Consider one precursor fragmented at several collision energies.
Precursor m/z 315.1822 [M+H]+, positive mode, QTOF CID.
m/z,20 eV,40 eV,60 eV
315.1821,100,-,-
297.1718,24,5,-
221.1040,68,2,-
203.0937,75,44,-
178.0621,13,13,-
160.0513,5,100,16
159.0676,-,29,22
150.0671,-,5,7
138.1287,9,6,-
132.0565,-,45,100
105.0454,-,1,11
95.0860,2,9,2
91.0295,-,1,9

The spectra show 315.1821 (C17H23N4O2+) as the strongest signal at low energy, with 132.0565 (C7H6N3+) taking its place at high energy.
Q: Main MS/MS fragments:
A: 297.1718 C17H21N4O+; 221.1040 C10H13N4O2+; 203.0937 C10H11N4O+; 160.0513 C8H6N3O+; 159.0676 C8H7N4+; 132.0565 C7H6N3+
Q: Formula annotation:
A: C17H22N4O2
Q: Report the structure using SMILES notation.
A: Cn1cnc2c(C(=O)N3CCOC4(CCCCC4)C3)ccnc21
